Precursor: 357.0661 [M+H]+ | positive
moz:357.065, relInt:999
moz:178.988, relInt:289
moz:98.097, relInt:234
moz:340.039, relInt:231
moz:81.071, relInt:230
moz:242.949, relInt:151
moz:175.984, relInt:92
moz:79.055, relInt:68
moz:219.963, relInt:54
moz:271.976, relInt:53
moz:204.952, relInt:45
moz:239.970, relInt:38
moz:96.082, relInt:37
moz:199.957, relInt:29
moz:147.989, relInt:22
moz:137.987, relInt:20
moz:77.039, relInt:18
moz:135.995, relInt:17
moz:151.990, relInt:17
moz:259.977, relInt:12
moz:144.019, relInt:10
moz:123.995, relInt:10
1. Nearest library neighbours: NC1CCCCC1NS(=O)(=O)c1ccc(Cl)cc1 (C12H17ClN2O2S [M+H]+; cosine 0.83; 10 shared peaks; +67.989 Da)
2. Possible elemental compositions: C21H9FN2O3 (-2.5 ppm), C11H10ClF5N6 (+3.5 ppm), C13H16ClF3N2O2S (+4.2 ppm), C13H14Cl2N6O2 (+9.3 ppm); 145 CHNOPSFCl formulas within 10 ppm
3. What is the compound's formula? C13H16ClF3N2O2S
4. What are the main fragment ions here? 340.039 C13H14ClF3NO2S+; 242.949 C7H3ClF3O2S+; 178.988 C7H3ClF3+; 98.097 C6H12N+; 81.071 C6H9+
5. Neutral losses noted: H3N (ammonia) to 340.039
6. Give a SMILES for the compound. NC1CCCCC1NS(=O)(=O)c1c(Cl)cccc1C(F)(F)F
7. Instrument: Bruker timsTOF Pro 2
8. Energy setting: stepped 20/40/60 eV
9. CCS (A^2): 167.9
